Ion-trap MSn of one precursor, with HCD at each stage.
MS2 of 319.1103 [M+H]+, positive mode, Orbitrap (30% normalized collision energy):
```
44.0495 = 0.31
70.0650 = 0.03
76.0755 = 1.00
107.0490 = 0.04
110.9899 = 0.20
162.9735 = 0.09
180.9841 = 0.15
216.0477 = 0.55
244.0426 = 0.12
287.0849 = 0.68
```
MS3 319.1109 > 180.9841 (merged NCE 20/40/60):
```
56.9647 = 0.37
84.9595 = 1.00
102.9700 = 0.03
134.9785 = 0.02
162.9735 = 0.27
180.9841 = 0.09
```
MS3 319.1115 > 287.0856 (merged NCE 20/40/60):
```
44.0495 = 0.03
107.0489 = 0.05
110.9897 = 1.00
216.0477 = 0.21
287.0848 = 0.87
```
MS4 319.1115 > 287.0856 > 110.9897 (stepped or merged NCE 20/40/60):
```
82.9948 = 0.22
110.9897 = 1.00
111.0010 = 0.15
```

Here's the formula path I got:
C16H19N2O3S+ -(CH4O)-> C15H15N2O2S+ -(C10H12N2O)-> C5H3OS+
- State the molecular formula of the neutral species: C16H18N2O3S
- Give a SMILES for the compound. COCCNC(=O)Cc1ccc(NC(=O)c2ccsc2)cc1
